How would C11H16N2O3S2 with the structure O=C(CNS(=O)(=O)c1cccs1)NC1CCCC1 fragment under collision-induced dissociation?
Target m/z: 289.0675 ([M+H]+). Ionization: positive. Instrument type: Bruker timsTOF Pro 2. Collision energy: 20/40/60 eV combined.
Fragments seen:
Big peaks: 98.9906, 137.0024, 146.9577 [C4H3O2S2+], 175.9842 [C5H6NO2S2+], 205.0650 [C7H13N2O3S+]
Mid-size peaks: 109.0075, 221.0056 [C6H9N2O3S2+], 289.0675 [C11H17N2O3S2+]
